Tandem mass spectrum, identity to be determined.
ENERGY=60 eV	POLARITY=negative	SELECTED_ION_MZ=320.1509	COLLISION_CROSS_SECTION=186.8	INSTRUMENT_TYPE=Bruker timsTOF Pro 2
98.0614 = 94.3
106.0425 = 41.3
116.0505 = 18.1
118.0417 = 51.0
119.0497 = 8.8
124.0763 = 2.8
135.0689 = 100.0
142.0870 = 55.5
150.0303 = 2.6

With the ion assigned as [M-H]-, the free molecule has mass 320.1509 + 1.0073 = 321.1582.
Candidate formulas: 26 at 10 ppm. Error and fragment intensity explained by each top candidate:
C17H23NO5 +1.7 ppm, 100%
C15H25F2NO2S +2.4 ppm, 95%
C15H20FN5O2 -6.0 ppm, 100%
C16H24N3O2P -7.6 ppm, 100%
C15H22F3NO3 +9.3 ppm, 95%
Equal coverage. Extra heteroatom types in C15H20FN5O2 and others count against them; C17H23NO5 stands (+1.7 ppm, RDBE 7).
Fragment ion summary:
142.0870 C7H12NO2-, loss of C10H10O3
135.0689 C8H9NO-, loss of C9H13O4
119.0497 C8H7O-, loss of C9H15NO4
118.0417 C8H6O-, loss of C9H16NO4
116.0505 C8H6N-, loss of C9H16O5
106.0425 C7H6O-, loss of C10H16NO4
98.0614 C5H8NO-, loss of C12H14O4
Annotated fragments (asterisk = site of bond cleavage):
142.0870 *NC(=O)C1CC(C)OC1C
119.0497 *Cc1ccc(*)cc1OC
118.0417 *Cc1ccc(*)cc1OC
106.0425 *c1ccc(*)c(OC)c1
All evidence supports C17H23NO5 with the connectivity COc1cc(C(=O)O)ccc1CCNC(=O)C1CC(C)OC1C.
Stereochemistry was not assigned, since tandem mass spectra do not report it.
